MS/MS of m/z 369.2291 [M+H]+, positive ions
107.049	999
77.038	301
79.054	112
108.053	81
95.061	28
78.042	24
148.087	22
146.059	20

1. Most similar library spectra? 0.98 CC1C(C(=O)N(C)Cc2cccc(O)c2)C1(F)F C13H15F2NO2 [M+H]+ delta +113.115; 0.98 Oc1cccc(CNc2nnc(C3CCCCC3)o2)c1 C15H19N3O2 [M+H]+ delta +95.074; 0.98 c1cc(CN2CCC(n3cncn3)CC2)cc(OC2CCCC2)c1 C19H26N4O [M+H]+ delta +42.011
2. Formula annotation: C21H28N4O2
3. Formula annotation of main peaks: 107.049 C7H7O+, 79.054 C6H7+, 77.038 C6H5+
4. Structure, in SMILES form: c1ccc(CNC2CCC(=O)NC2c2cnn(C)c2)cc1OC1CCCC1
5. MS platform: Bruker timsTOF Pro 2
6. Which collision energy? 60 eV
7. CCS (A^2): 198.2
